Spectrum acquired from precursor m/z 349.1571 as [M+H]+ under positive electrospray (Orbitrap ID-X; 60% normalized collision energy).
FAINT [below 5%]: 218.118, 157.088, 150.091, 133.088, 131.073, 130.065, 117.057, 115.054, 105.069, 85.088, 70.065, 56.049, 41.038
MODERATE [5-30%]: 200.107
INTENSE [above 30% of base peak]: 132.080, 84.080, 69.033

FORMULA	C18H24N2O3S
SMILES	Cc1cc2c(cc1S(=O)(=O)N1CCCCC1)N(C(=O)C1CC1)CC2
NAME	1-CYCLOPROPANECARBONYL-5-METHYL-6-(PIPERIDINE-1-SULFONYL)-2,3-DIHYDRO-1H-INDOLE
